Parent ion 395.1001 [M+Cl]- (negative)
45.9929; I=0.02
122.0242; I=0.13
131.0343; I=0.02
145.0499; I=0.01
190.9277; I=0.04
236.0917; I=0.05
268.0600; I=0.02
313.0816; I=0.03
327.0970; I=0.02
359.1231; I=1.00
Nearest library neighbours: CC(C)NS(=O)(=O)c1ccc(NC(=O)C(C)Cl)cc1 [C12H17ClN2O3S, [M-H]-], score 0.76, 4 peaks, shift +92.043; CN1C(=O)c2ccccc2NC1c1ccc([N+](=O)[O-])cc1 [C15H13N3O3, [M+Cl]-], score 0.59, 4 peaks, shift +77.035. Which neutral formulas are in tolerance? C19H21FN2O2S (-0.2 ppm), C17H15F3N6 (-0.9 ppm), C16H25ClF4S (+1.5 ppm), C18H20N2O6 (-4.0 ppm), C17H26FO3PS (-4.8 ppm); 46 CHNOPSFCl formulas within 5 ppm. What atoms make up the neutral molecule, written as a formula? C18H20N2O6. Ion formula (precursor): C18H20ClN2O6-. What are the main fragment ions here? 359.1231 C18H19N2O6-; 236.0917 C12H14NO4-; 122.0242 C6H4NO2-. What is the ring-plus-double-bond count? 10. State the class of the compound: Pyridines and derivatives / Hydropyridines. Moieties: ester, methoxy, nitro, benzene ring. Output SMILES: CC1=C(C(=O)OC)C(c2cccc([N+](=O)[O-])c2)C(C(=O)OCC)=C(C)N1. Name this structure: nitrendipine. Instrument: Orbitrap ID-X. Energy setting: 20% (normalized).
